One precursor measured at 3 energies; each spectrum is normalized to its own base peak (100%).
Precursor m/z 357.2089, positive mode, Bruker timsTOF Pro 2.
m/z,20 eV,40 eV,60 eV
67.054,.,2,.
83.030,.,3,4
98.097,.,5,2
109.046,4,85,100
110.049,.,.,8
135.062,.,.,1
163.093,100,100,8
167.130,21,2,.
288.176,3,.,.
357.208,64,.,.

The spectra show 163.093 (C11H12F+) as the strongest signal at low energy, with 109.046 (C7H6F+) taking its place at high energy.
Question: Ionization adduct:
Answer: [M+H]+
Question: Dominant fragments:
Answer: 163.093 C11H12F+; 109.046 C7H6F+
Question: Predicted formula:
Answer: C20H25FN4O
Question: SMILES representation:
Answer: O=C(N1CCCC(Cn2cncn2)C1)C1(c2ccc(F)cc2)CCCC1
